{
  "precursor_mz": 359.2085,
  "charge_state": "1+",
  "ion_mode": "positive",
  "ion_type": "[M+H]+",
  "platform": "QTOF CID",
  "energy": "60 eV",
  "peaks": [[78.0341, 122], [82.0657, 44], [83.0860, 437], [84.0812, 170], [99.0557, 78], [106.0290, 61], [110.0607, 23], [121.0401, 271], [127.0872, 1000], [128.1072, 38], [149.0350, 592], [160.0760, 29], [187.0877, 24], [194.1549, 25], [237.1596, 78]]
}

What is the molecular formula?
C19H26N4O3
SMILES:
NC(=O)c1ccc(C(=O)N2CCC(NC(=O)C3CCCCC3)CC2)cn1
